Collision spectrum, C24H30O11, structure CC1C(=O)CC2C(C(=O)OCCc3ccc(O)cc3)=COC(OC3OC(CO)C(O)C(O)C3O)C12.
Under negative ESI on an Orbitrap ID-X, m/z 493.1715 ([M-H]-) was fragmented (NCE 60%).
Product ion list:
59.0133 <12> "C2H3O2-" | 68.9976 <9> "C3HO2-" | 69.0340 <4> "C4H5O-" | 71.0133 <7> "C3H3O2-" | 87.0082 <100> "C3H3O3-" | 89.0239 <4> "C3H5O3-" | 101.0241 <2> "C4H5O3-" | 111.0087 <2> "C5H3O3-" | 113.0239 <7> "C5H5O3-" | 121.0653 <9> "C8H9O-" | 123.0446 <31> "C7H7O2-" | 149.0601 <25> "C9H9O2-" | 167.0706 <22> "C9H11O3-" | 193.0499 <8> "C10H9O4-" | 207.0650 <5> "C11H11O4-" | 211.0608 <4> "C10H11O5-" | 331.1187 <2> "C18H19O6-"
